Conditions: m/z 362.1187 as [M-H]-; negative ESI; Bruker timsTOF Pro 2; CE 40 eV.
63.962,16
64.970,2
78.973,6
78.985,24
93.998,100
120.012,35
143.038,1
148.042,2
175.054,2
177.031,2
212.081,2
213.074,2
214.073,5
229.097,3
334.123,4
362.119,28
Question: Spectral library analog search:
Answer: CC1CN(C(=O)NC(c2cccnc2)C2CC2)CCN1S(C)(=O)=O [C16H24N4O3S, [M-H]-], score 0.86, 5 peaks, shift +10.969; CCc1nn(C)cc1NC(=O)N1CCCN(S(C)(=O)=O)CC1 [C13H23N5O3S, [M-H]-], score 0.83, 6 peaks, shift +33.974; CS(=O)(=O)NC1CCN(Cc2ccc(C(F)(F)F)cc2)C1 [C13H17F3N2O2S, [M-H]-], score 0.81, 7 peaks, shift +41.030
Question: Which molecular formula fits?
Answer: C17H21N3O4S
Question: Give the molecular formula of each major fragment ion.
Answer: 120.012 C3H6NO2S-, 93.998 CH4NO2S-, 78.985 CH3O2S-, 78.973 HNO2S-, 63.962 O2S-
Question: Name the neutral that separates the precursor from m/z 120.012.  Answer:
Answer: C14H14N2O2
Question: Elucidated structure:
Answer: O=S(C)(=O)NC1CCN(C(=O)c2ccc3cc(OC)ccc3n2)CC1
